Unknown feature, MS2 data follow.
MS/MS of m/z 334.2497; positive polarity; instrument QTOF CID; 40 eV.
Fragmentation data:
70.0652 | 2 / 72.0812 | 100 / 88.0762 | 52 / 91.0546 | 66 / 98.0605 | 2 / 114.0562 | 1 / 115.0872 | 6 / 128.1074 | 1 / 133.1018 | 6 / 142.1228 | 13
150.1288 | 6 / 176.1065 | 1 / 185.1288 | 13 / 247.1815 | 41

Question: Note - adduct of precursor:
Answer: [M+H]+
Question: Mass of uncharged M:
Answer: 333.2416
Question: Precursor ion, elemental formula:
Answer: C19H32N3O2+
Question: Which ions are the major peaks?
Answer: 247.1815 C15H23N2O+; 142.1228 C8H16NO+; 91.0546 C7H7+; 88.0762 C4H10NO+; 72.0812 C4H10N+
Question: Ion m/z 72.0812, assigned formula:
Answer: C4H10N+
Question: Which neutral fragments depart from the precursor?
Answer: C4H9NO (morpholine) to 247.1815
Question: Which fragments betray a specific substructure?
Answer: 91.0546 = benzyl/tropylium
Question: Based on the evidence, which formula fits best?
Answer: C19H31N3O2
Question: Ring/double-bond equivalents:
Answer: 6
Question: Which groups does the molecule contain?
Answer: tertiary amine, urea, benzene ring, morpholine
Question: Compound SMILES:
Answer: CC(CCc1ccccc1)NC(=O)NCC(C)(C)N1CCOCC1
